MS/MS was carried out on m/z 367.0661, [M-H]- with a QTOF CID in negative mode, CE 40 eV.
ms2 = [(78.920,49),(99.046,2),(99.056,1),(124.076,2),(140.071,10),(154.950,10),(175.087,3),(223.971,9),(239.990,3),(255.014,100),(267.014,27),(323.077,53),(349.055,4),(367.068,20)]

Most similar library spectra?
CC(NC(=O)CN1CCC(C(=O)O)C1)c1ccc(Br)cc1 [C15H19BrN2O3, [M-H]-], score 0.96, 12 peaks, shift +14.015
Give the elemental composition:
C16H21BrN2O3
Major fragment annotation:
323.077 C15H20BrN2O-; 267.014 C11H12BrN2O-; 255.014 C10H12BrN2O-; 140.071 C7H10NO2-; 78.920 Br-
Identify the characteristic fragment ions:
78.920 = bromide
What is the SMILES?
CC(NC(=O)CN1CCCC(C(=O)O)C1)c1ccc(Br)cc1
